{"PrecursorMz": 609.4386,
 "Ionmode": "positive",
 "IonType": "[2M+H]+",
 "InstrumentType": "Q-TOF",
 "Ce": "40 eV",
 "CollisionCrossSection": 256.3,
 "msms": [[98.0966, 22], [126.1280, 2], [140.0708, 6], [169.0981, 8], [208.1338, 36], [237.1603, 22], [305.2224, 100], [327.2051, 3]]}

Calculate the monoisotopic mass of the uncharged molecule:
304.2151
Give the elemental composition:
C18H28N2O2
Name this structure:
N,1-dicyclopentyl-5-oxo-N-(prop-2-en-1-yl)pyrrolidine-3-carboxamide
Inferred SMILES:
C=CCN(C(=O)C1CC(=O)N(C2CCCC2)C1)C1CCCC1
